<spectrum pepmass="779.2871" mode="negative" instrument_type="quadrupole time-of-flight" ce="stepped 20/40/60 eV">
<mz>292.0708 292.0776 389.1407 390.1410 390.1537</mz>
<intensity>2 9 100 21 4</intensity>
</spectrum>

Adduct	[2M-H]-
Formula	C17H22N6O3S
